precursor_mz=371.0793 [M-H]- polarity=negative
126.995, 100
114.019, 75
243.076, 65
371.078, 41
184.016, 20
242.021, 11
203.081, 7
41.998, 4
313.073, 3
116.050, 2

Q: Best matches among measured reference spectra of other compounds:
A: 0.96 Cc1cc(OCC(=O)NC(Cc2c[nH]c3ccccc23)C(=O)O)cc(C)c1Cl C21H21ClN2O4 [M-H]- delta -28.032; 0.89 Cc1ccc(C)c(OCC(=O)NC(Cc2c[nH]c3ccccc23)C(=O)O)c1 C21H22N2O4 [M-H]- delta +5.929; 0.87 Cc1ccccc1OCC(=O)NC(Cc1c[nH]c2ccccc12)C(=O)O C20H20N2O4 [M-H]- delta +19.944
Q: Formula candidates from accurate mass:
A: C11H14FN8O4P (+1.6 ppm), C19H17ClN2O4 (-3.0 ppm), C8H18ClF4N6O2P (+3.3 ppm); 76 CHNOPSFCl formulas within 5 ppm
Q: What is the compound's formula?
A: C19H17ClN2O4
Q: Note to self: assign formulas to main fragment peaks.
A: 243.076 C13H11N2O3-; 242.021 C10H9ClNO4-; 203.081 C11H11N2O2-; 184.016 C8H7ClNO2-; 126.995 C6H4ClO-; 114.019 C4H4NO3-; 41.998 CNO-
Q: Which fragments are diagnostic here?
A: 41.998 = cyanate
Q: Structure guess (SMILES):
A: O=C(COc1ccc(Cl)cc1)NC(Cc1c[nH]c2ccccc12)C(=O)O
Q: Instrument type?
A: Orbitrap ID-X
Q: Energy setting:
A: NCE 20%
